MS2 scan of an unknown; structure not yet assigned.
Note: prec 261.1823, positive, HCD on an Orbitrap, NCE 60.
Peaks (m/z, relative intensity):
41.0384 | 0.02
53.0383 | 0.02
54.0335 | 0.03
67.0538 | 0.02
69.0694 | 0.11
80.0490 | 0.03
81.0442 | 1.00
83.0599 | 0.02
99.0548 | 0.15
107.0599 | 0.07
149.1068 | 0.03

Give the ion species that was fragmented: [M+H]+. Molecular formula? C13H20N6. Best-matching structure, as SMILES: c1(Cn2cc(CNC)nn2)ccn(C2CCCC2)n1.
